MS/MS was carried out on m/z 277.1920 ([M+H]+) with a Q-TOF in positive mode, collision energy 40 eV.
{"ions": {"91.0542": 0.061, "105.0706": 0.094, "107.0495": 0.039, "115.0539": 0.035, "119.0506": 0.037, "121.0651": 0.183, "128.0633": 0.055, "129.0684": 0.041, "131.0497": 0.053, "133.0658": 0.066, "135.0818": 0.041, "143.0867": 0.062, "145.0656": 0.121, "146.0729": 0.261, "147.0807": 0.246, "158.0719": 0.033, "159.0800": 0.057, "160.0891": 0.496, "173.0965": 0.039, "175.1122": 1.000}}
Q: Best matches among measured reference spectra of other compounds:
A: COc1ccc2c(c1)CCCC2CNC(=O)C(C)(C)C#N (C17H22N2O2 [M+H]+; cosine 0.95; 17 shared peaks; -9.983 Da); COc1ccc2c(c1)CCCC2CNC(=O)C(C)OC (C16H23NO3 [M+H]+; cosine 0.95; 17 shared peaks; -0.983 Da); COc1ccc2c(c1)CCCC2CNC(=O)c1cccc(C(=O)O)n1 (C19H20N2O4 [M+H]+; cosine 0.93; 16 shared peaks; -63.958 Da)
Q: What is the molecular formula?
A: C16H24N2O2
Q: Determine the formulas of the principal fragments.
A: 175.1122 C12H15O+; 160.0891 C11H12O+; 147.0807 C10H11O+; 146.0729 C10H10O+; 121.0651 C8H9O+
Q: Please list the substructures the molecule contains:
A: amide, methoxy, tertiary amine, benzene ring
Q: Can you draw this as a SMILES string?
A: c1cc(OC)cc2c1C(CNC(=O)CN(C)C)CCC2
